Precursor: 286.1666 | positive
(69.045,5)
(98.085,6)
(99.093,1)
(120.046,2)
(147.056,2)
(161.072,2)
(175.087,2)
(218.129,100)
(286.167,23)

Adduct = [M+H]+
Candidate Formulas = C15H19N5O (+1.3 ppm), C12H20FN5O2 (-2.7 ppm), C15H27NS2 (+2.9 ppm), C13H24N3O2P (-4.5 ppm), C14H23NO5 (+6.0 ppm); 15 CHNOPSFCl formulas within 10 ppm
Formula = C15H19N5O
Fragments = 218.129 C12H16N3O+, 98.085 C5H10N2+, 69.045 C3H5N2+
Smiles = Cc1ccc(C(=O)N2CCN(C)C(c3ncc[nH]3)C2)cn1
Instrument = Bruker timsTOF Pro 2
Collision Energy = 20 eV
Ccs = 166.4
